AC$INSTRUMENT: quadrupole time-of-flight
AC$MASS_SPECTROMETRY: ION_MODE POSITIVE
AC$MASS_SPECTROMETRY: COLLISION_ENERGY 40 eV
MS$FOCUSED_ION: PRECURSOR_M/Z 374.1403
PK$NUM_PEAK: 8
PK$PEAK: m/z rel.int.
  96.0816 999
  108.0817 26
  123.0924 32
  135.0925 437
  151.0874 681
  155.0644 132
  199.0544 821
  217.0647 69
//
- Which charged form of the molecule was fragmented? [M+H]+
- How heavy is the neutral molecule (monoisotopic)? 373.1321
- Any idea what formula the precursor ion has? C16H20N7O2S+
- Fragment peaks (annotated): 155.0644 C7H11N2S+; 135.0925 C8H11N2+; 123.0924 C7H11N2+
- Give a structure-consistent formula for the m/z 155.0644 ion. C7H11N2S+
- The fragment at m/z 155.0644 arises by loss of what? C9H9N5O2
- Determine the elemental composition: C16H19N7O2S
- Calculate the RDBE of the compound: 11
- Groups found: aniline nitrogen; sulfonamide; pyridine; imidazole
- Connectivity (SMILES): CC1CCCc2nc(S(=O)(=O)Nc3ncn(Cc4ccncc4)n3)cn21
